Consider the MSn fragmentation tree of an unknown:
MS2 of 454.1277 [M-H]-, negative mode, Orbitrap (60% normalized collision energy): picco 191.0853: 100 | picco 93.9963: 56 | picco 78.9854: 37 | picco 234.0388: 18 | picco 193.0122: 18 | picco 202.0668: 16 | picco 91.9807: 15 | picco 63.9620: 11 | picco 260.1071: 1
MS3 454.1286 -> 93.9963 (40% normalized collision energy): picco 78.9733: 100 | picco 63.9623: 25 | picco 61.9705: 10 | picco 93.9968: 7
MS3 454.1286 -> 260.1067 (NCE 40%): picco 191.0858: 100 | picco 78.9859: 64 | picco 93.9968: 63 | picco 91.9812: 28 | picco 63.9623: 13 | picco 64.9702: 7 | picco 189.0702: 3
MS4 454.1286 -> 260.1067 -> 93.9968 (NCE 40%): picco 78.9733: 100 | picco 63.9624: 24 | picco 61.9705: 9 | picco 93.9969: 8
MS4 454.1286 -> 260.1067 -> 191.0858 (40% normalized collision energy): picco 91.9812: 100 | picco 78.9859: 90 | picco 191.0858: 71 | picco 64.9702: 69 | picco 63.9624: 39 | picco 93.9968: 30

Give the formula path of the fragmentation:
C20H25FN3O4S2- -(C19H21FN2O2S)-> CH4NO2S-
C20H25FN3O4S2- -(C10H7FOS)-> C10H18N3O3S- -(C9H14N2O)-> CH4NO2S-
C20H25FN3O4S2- -(C10H7FOS)-> C10H18N3O3S- -(C3H3NO)-> C7H15N2O2S-
FORMULA	C20H26FN3O4S2
SMILES	CS(=O)(=O)NCC1CCCCN1C(=O)C1CSC2(c3ccc(F)cc3)CCC(=O)N12
